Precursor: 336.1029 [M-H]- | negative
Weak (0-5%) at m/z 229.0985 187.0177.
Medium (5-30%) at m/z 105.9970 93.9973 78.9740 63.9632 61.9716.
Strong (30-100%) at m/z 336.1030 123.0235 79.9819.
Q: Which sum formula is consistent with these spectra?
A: C15H19N3O4S
Q: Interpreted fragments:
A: 229.0985 C13H13N2O2-; 123.0235 C2H7N2O2S-; 105.9970 C2H4NO2S-; 93.9973 CH4NO2S-; 79.9819 H2NO2S-; 78.9740 HNO2S-; 63.9632 O2S-; 61.9716 NOS-
Q: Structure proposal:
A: C(CC(=O)NCCS(N)(=O)=O)c1nc(C)c(-c2ccccc2)o1
Q: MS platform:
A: Bruker timsTOF Pro 2
Q: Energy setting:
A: stepped 20/40/60 eV
Q: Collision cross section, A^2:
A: 179.7
